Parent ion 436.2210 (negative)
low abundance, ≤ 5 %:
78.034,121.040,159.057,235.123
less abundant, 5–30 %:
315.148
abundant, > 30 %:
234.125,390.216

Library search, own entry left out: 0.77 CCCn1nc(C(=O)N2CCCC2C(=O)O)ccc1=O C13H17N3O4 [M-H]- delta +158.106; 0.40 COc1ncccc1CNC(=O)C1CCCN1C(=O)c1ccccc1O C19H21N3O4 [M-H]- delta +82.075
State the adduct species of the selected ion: [M+HCOO]-
Monoisotopic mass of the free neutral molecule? 391.2220
Formulas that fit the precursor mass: C19H29N5O4 (+2.2 ppm), C18H34ClN3O4 (-2.5 ppm), C17H31F2N5OS (+2.7 ppm), C19H34FNO4S (+9.0 ppm), C18H34ClF4NO (-9.5 ppm); 42 CHNOPSFCl formulas within 10 ppm
What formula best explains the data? C19H29N5O4
Annotate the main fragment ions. 390.216 C19H28N5O4-; 315.148 C16H19N4O3-; 234.125 C12H16N3O2-
Structure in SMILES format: CN1CCOC(CNC(=O)c2cncc(C(=O)NCC3CN(C)CCO3)c2)C1
MS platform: Bruker timsTOF Pro 2
Collision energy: 40 eV
CCS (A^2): 210.2
